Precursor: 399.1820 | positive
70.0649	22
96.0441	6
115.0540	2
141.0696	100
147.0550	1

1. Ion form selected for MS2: [M+H]+
2. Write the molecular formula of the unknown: C24H22N4O2
3. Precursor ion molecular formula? C24H23N4O2+
4. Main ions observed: 141.0696 C11H9+; 96.0441 C5H6NO+; 70.0649 C4H8N+
5. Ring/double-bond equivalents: 16
6. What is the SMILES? O=C(NCc1cccc2ccccc12)N1CCC(Oc2cnc3ccccc3n2)C1
7. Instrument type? Orbitrap ID-X
8. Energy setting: 60% (normalized)
